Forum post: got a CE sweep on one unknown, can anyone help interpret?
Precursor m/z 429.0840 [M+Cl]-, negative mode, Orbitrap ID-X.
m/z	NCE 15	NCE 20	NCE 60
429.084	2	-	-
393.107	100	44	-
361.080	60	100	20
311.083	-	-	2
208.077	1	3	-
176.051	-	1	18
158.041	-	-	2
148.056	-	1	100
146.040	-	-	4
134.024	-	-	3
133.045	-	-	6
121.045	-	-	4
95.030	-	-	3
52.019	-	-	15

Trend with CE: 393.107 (C19H16F3N2O4-) dominant early, 148.056 (C9H7FN-) dominant late.
From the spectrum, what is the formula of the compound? C19H17F3N2O4. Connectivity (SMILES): O(c1cccc(NC(=O)C2c3cc(F)ccc3CCN2C(=O)OC)c1)C(F)F.
